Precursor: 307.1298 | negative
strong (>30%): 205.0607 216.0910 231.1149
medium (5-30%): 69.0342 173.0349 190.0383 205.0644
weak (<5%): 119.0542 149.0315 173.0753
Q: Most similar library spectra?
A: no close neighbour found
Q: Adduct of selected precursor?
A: [M-H]-
Q: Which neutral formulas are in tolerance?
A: C15H20N2O5 (-0.5 ppm), C14H23F2O3P (+5.8 ppm), C13H17FN6O2 (-8.5 ppm); 34 CHNOPSFCl formulas within 10 ppm
Q: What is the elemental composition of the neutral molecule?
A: C15H20N2O5
Q: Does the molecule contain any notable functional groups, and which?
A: ester; amide; methoxy; benzene ring
Q: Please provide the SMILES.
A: CCC(C(=O)Nc1ccc(OC)c(NC(C)=O)c1)C(=O)OC
Q: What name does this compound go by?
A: methyl 2-[(3-acetamido-4-methoxyphenyl)carbamoyl]butanoate
Q: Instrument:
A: Bruker timsTOF Pro 2
Q: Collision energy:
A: 20 eV
Q: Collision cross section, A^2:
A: 177.4
